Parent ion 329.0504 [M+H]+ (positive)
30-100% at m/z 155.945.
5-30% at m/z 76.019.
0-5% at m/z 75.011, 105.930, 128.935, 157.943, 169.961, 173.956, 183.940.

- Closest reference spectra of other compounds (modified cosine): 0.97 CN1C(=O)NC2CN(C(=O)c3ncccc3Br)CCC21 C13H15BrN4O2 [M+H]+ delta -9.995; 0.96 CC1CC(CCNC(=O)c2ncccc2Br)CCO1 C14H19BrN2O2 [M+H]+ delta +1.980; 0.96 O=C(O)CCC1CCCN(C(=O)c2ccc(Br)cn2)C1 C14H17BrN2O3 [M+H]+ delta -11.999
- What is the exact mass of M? 328.0423
- what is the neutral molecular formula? C13H17BrN2O3
- Major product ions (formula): 155.945 C5H3BrN+; 76.019 C5H2N+
- Putative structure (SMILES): COCC1CC(OC)CN1C(=O)c1ncccc1Br
- MS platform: Bruker timsTOF Pro 2
- CE: 60 eV
- Collision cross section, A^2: 157.8
